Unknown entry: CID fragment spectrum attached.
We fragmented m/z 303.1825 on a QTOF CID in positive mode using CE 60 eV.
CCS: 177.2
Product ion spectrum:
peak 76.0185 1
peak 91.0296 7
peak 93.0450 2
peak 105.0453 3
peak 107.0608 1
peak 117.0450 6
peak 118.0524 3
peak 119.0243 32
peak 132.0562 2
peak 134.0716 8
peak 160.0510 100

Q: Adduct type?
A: [M+H]+
Q: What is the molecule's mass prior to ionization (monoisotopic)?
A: 302.1743
Q: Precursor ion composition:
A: C16H23N4O2+
Q: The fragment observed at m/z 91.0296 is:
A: C5H3N2+
Q: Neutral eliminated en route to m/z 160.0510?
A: C8H17NO
Q: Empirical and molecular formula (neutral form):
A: C16H22N4O2
Q: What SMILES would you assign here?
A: O=C(NCCC1CCCCC1O)Nc1ccc2nccn2c1
